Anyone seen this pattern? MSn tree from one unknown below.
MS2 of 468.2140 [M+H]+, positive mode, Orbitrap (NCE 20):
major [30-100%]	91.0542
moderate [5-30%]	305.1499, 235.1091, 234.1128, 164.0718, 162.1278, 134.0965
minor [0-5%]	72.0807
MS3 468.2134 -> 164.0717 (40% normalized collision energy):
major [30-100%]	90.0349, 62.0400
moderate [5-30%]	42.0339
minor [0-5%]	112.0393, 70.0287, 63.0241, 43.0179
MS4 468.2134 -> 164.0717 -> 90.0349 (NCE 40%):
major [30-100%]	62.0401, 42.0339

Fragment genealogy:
C22H31FN3O7+ -(C16H20N2O4)-> C6H11FNO3+ -(C3H6O2)-> C3H5FNO+
FORMULA: C22H30FN3O7
SMILES: COC(=O)CC(NC(=O)C(C)NC(=O)C(NC(=O)OCc1ccccc1)C(C)C)C(=O)CF
